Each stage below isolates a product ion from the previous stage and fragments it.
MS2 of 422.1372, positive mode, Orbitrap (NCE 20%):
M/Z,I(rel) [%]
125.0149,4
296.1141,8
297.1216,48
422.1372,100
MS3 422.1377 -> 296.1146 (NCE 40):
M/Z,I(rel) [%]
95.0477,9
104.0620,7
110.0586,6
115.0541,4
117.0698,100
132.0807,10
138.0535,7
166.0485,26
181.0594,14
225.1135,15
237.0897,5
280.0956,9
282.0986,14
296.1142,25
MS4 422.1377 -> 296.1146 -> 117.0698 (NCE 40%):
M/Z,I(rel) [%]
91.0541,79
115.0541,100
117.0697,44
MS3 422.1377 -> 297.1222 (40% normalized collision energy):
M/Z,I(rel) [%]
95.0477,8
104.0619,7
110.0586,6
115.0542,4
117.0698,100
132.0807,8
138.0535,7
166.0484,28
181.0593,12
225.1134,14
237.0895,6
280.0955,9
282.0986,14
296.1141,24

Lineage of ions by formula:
C22H21ClN5O2+ -(C7H7Cl)-> C15H14N5O2+ -(C6H5N5O2)-> C9H9+
C22H21ClN5O2+ -(C7H6Cl)-> C15H15N5O2+
{"adduct": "[M+H]+", "formula": "C22H20ClN5O2", "smiles": "Cn1c(=O)[nH]c(=O)c2c1nc(N1CCc3ccccc3C1)n2Cc1ccccc1Cl"}
